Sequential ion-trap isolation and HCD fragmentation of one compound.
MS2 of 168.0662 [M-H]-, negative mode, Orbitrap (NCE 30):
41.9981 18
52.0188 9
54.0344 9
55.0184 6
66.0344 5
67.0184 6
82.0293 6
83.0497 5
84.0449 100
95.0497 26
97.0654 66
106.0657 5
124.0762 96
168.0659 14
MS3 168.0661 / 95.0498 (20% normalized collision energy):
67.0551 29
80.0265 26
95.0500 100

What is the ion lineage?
C8H10NO3-, minus C2H3NO2 gives C6H7O-
Candidate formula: C8H11NO3
Connectivity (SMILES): O=C(O)C1(C(=O)NC2CC2)CC1
